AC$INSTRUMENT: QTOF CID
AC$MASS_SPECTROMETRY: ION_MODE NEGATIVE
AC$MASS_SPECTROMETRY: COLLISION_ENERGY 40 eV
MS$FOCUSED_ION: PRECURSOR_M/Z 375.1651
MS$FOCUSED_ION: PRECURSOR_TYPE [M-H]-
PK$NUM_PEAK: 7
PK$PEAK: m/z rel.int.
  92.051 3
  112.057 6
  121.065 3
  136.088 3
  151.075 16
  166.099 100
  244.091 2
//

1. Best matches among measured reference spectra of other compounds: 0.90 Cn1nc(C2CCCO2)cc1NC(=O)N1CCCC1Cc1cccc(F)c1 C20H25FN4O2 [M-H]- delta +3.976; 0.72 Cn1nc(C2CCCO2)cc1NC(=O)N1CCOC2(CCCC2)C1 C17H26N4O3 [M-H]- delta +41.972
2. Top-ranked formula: C16H23F3N4O3
3. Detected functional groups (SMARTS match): urea, pyrazole, trifluoromethyl
4. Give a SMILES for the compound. Cn1nc(C2CCCO2)cc1NC(=O)NC(CC1CCCO1)C(F)(F)F
